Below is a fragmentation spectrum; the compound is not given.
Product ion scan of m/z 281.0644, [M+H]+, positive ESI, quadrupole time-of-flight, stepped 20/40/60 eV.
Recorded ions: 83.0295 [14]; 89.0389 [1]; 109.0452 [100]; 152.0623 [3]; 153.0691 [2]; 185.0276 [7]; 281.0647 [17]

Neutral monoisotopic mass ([M+H]+): 281.0644 - 1.0073 = 280.0571 Da
formula_candidates=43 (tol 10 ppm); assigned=C14H13FO3S; error=+0.6 ppm; rdbe=8
Product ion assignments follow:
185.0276 C8H9O3S+, loss of C6H5F
152.0623 C12H8+, loss of C2H6FO3S
109.0452 C7H6F+, loss of C7H8O3S; fluorobenzyl
Parts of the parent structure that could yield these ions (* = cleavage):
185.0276 *COc1ccc(S(C)(=O)=O)cc1
109.0452 *Cc1ccccc1F
So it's CS(=O)(=O)c1ccc(OCc2ccccc2F)cc1, which fits C14H13FO3S.
